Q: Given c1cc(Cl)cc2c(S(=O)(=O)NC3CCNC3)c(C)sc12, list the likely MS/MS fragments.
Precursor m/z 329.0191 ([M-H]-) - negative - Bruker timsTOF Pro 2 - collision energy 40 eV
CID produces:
63.9621 10 O2S-
64.9702 12 HO2S-
81.0449 3
83.0615 5 C4H7N2-
131.0287 2 C4H7N2OS-
147.0228 9 C4H7N2O2S-
149.0384 11 C4H9N2O2S-
166.9729 11 C8H4ClS-
179.9806 100 C9H5ClS-
180.9889 34 C9H6ClS-
183.0042 8 C9H8ClS-
265.0564 7
329.0186 3 C13H14ClN2O2S2-
Collision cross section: 170.2
